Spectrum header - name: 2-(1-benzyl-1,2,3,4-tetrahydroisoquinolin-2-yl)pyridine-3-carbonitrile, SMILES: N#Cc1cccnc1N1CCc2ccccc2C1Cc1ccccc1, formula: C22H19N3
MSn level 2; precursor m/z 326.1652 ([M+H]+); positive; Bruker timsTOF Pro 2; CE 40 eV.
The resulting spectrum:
TALL (> 30 %) | 91.055 [C7H7+], 129.071 [C10H9+]
MEDIUM (5–30 %) | 105.071 [C8H9+], 128.063 [C10H8+], 132.057 [C7H6N3+], 178.079 [C14H10+], 179.086 [C14H11+], 192.093 [C15H12+], 234.103 [C15H12N3+]
SHORT (≤ 5 %) | 79.055 [C6H7+], 103.055 [C8H7+], 115.055 [C9H7+], 127.055 [C10H7+], 205.101 [C16H13+], 207.118 [C16H15+], 220.087 [C14H10N3+]
